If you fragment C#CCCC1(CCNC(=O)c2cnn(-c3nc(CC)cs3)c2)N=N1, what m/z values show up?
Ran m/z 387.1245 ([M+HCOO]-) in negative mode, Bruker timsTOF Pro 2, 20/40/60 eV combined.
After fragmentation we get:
intense:
178.0446,313.1125,126.0259,286.1018,151.0338
moderate:
127.0334,221.0502,92.0255,194.0393,187.0630,341.1178,200.0841
faint:
97.9949,162.0687,122.0363,135.0307
